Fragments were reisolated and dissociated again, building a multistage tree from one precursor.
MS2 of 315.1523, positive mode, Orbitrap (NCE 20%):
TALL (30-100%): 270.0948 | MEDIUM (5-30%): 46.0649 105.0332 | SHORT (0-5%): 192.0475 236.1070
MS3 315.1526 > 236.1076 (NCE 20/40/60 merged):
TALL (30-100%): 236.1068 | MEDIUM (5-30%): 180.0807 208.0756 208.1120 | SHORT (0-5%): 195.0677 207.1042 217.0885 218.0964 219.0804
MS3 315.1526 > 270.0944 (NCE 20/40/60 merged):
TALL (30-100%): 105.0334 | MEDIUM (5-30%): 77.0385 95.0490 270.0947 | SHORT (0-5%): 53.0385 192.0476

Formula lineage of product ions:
C18H23N2OS+ -(C2H7N)-> C16H16NOS+
Adduct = [M+H]+
Formula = C18H22N2OS
Smiles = c1(NC(=O)c2ccccc2)c(CN(C)C)sc2c1CCCC2
